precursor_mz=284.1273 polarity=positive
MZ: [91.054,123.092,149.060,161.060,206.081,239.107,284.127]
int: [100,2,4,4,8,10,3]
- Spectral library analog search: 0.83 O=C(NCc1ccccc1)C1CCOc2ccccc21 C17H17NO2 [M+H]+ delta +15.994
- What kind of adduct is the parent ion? [M+H]+
- Neutral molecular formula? C17H17NO3
- The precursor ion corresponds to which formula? C17H18NO3+
- Fragment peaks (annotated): 206.081 C11H12NO3+; 149.060 C9H9O2+; 91.054 C7H7+
- Which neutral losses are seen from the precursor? C6H6 (benzene) to 206.081
- Proposed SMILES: CC1Oc2ccccc2OC1C(=O)NCc1ccccc1
- Instrument: Orbitrap ID-X
- CE: NCE 20
